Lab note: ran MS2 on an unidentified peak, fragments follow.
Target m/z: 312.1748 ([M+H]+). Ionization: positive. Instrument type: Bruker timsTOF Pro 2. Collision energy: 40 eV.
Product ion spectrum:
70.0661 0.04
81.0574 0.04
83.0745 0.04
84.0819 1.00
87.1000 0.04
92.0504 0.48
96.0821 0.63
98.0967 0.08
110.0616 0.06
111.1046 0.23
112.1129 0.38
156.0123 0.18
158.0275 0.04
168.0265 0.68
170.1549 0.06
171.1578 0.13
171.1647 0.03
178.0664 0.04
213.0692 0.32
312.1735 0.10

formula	C15H25N3O2S
smiles	CCN(CCCN1CCCC1)S(=O)(=O)c1cnccc1C
